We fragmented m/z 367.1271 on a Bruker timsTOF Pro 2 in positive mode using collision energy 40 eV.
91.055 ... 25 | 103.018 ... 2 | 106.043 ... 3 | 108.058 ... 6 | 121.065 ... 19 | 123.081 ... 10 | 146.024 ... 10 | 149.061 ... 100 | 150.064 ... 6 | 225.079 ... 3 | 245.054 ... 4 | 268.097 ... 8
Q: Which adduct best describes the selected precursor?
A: [M+H]+
Q: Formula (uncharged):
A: C18H17F3N2O3
Q: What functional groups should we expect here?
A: amide, methoxy, benzene ring, trifluoromethyl
Q: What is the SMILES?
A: COc1cc(C(=O)Nc2cccc(C(=O)NCC(F)(F)F)c2)ccc1C
